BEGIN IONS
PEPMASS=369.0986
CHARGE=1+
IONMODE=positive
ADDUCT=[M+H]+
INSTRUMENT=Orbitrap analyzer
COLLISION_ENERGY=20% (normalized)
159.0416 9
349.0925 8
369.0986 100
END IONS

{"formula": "C16H15F3N4OS", "neutral_losses": "FH (hydrogen fluoride) to 349.0925", "smiles": "CCCc1cc(=O)nc2[nH]nc(SCc3cccc(C(F)(F)F)c3)n12"}
